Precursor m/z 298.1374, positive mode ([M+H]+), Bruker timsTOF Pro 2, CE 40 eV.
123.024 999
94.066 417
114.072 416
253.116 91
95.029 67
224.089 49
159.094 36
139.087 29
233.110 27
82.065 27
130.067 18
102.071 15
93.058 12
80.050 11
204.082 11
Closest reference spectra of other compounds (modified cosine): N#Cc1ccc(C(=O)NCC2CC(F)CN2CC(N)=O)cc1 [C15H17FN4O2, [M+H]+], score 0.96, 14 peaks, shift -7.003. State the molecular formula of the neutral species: C14H17F2N3O2. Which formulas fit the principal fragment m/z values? 253.116 C13H15F2N2O+; 224.089 C12H12F2NO+; 159.094 C7H12FN2O+; 123.024 C7H4FO+; 114.072 C6H9FN+; 95.029 C6H4F+; 94.066 C6H8N+. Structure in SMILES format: NC(=O)CN1CC(F)CC1CNC(=O)c1ccccc1F. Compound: N-{[(2S,4S)-1-(carbamoylmethyl)-4-fluoropyrrolidin-2-yl]methyl}-2-fluorobenzamide.
